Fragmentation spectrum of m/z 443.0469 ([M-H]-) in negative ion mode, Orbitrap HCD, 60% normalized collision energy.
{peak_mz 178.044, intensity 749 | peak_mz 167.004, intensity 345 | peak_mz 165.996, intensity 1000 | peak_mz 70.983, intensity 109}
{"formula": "C17H15F3N4O3S2", "fragments": "165.996 C7H4NO2S-", "smiles": "Cc1nnc2sc(C(=O)NCc3ccc(S(=O)(=O)C(F)(F)F)cc3)c(N)c2c1C"}
